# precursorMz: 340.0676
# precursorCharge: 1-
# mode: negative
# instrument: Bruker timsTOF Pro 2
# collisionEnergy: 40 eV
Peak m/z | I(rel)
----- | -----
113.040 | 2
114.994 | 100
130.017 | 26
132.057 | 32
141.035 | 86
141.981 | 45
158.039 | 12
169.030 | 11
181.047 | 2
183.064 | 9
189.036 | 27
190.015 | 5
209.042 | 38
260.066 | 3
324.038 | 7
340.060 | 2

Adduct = [M-H]-
Neutral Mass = 341.0743
Candidate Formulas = C15H14ClF2N3O2 (+1.8 ppm), C19H11N5S (+4.0 ppm), C21H9F2N3 (-4.6 ppm), C9H16ClF4N3O4 (-4.9 ppm); 89 CHNOPSFCl formulas within 10 ppm
Formula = C15H14ClF2N3O2
Smiles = Cn1cc(Cl)c(NC(=O)C2CC2c2ccc(OC(F)F)cc2)n1
Name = rac-(1R,2R)-N-(4-chloro-1-methyl-1H-pyrazol-3-yl)-2-[4-(difluoromethoxy)phenyl]cyclopropane-1-carboxamide
